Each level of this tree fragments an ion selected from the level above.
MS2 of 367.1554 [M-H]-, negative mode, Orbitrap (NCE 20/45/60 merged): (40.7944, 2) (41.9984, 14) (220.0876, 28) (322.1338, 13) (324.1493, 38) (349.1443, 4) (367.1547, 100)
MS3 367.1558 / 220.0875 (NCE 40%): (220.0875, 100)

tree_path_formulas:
C23H19N4O-, minus C9H9NO gives C14H10N3-
{"formula": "C23H20N4O", "class": "Organoheterocyclic compounds > Quinolines and derivatives > Quinoline carboxamides", "smiles": "Cc1ccc(Nc2c(C(N)=O)cnc3cc(-c4ccncc4)ccc23)cc1C", "name": "cFMS Receptor Inhibitor II"}
